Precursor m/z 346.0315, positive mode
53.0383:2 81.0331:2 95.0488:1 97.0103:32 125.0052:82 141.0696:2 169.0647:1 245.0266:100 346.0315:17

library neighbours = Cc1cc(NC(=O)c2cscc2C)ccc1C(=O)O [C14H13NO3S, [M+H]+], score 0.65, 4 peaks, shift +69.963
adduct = [M+H]+
formula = C15H11N3O3S2
fragments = 245.0266 C13H9O3S+, 125.0052 C6H5OS+, 97.0103 C5H5S+
smiles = O=C(Nc1nncs1)c1ccc(S(=O)(=O)c2ccccc2)cc1
instrument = Orbitrap ID-X
collision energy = stepped or merged NCE 20/30/60
